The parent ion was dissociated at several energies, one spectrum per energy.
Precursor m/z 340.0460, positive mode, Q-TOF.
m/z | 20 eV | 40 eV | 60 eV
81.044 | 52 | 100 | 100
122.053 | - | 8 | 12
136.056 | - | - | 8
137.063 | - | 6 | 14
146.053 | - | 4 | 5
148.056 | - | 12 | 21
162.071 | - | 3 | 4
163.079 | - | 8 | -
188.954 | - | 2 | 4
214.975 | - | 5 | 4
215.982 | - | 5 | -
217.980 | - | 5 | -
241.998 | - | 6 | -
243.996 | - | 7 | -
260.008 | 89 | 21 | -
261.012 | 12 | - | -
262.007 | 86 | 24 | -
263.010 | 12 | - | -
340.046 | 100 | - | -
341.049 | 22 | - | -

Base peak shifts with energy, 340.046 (C14H16BrFN3O+) first, then 81.044 (C4H5N2+) at the top of the ramp.
What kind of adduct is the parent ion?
[M+H]+
Major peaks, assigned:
260.008 C10H12BrFNO+, 148.056 C9H7FN+, 122.053 C8H7F+, 81.044 C4H5N2+
Neutral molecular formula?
C14H15BrFN3O
Structure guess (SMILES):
Fc1ccc(C2CN(Cc3c[nH]cn3)CCO2)cc1Br
